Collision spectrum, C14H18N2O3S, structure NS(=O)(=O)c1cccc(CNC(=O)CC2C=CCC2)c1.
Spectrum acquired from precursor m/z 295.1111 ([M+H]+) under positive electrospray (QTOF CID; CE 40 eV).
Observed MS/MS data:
big peaks (>30%): m/z 79.055 [C6H7+]; 170.027 [C7H8NO2S+]
mid-size peaks (5-30%): m/z 77.039 [C6H5+]; 81.071 [C6H9+]; 91.055 [C7H7+]; 106.066 [C7H8N+]; 139.022 [C7H7OS+]; 155.017 [C7H7O2S+]
